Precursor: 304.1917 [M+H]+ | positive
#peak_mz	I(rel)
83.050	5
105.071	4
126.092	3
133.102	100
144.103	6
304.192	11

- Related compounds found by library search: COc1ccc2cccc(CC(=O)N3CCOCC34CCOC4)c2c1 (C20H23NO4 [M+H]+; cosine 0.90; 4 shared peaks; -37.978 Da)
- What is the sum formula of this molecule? C18H25NO3
- The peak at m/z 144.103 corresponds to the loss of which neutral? C11H12O
- functional_groups: amide; benzene ring; morpholine
- Any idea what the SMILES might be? Cc1cc(C)c(CC(=O)N2CCOCC23CCOC3)c(C)c1
- Which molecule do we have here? 1-{2,9-dioxa-6-azaspiro[4.5]decan-6-yl}-2-(2,4,6-trimethylphenyl)ethan-1-one
- Instrument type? Bruker timsTOF Pro 2
- Which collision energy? 40 eV
- Collision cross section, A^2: 169.6
